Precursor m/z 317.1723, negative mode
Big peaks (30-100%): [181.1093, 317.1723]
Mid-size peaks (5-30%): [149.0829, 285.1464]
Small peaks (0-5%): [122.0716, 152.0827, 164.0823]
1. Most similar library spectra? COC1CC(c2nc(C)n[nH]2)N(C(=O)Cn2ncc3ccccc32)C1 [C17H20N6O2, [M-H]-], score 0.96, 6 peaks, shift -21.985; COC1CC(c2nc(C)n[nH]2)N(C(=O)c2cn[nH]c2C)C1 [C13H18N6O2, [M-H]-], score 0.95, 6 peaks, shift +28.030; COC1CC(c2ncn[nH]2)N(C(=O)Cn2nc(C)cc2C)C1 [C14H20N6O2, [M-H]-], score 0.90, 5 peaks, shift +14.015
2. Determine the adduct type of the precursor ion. [M-H]-
3. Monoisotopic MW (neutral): 318.1804
4. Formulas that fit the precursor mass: C12H26ClF3N4 (-0.7 ppm), C15H22N6O2 (-2.7 ppm), C10H22N8O4 (+10.0 ppm); 24 CHNOPSFCl formulas within 10 ppm
5. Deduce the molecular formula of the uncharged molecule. C15H22N6O2
6. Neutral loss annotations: CH4O (methanol) to 285.1464
7. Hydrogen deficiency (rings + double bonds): 8
8. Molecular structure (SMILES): COC1CC(c2nc(C)n[nH]2)N(C(=O)Cn2nc(C)cc2C)C1
9. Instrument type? Bruker timsTOF Pro 2
10. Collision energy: 20 eV
11. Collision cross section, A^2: 202.0
